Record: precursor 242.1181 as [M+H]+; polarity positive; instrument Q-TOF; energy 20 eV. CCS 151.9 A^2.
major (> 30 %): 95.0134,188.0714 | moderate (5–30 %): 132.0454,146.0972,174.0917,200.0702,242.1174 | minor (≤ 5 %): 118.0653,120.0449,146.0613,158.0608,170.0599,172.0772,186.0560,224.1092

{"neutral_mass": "241.1103", "fragments": "200.0702 C12H10NO2+; 188.0714 C11H10NO2+; 174.0917 C11H12NO+; 132.0454 C8H6NO+; 95.0134 C5H3O2+", "formula": "C15H15NO2", "groups": "amide; benzene ring; furan", "smiles": "C=CCCc1ccccc1NC(=O)c1ccoc1", "name": "N-[2-(but-3-en-1-yl)phenyl]furan-3-carboxamide"}
